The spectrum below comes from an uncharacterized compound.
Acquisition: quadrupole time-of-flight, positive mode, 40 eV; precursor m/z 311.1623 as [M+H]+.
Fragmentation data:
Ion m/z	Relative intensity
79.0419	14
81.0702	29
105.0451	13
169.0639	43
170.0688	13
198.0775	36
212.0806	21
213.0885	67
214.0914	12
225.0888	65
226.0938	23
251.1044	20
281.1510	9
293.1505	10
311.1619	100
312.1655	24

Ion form [M+H]+; neutral M computed as 311.1623 - 1.0073 = 310.1550.
Accurate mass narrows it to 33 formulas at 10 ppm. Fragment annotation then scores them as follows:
C16H18N6O +2.6 ppm, 88%
C14H23N4O2P -2.7 ppm, 80%
C14H28FO2PS +6.0 ppm, 71%
C15H22N2O5 +6.9 ppm, 80%
C13H24F2N2O2S +7.6 ppm, 71%
We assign C16H18N6O, which fits the MS/MS peaks best (+2.6 ppm; RDBE = 11).
With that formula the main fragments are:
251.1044 C13H11N6+, loss of C3H8O
225.0888 C11H9N6+, loss of C5H10O
213.0885 C10H9N6+, loss of C6H10O
198.0775 C10H8N5+, loss of C6H11NO
81.0702 C6H9+, loss of C10H10N6O
Cleaved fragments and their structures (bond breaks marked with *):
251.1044 *CC(*)CNc1ccc2nnc(-c3ccncc3)n2n1
225.0888 *CNc1ccc2nnc(-c3ccncc3)n2n1
213.0885 *Nc1ccc2nnc(-c3ccncc3)n2n1
198.0775 *c1ccc2nnc(-c3ccncc3)n2n1
Answer: C16H18N6O, CC1COC(CNc2ccc3nnc(-c4ccncc4)n3n2)C1
